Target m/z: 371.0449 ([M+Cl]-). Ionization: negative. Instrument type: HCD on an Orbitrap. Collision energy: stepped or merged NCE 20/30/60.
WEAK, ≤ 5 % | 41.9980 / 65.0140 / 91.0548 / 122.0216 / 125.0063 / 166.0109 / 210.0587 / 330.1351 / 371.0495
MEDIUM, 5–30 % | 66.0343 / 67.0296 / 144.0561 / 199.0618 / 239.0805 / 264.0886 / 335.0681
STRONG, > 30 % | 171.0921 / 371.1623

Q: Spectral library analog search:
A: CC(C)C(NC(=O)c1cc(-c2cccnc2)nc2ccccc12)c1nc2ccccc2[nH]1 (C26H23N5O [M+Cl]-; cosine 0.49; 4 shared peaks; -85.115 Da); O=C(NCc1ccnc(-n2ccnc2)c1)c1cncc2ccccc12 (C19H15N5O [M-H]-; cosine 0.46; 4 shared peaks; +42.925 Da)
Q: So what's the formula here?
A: C13H15F3N2O3S
Q: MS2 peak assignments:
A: 335.0681 C13H14F3N2O3S-; 210.0587 C10H12NO2S-; 67.0296 C3H3N2-; 66.0343 C4H4N-; 65.0140 C3HN2-
Q: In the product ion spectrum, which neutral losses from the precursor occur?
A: ClH (hydrogen chloride) to 335.0681
Q: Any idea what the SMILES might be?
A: O=C(CC(=O)N1CCOC(c2cccs2)C1)NCC(F)(F)F
